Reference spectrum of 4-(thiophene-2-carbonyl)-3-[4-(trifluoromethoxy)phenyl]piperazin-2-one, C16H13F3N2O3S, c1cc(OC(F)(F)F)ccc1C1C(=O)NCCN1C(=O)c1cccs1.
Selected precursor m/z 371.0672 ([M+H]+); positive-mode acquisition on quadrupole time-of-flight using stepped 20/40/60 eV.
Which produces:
mz,intensity
82.996,2
110.991,100
154.033,74
209.039,3
343.073,35
371.068,13
CCS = 181.0
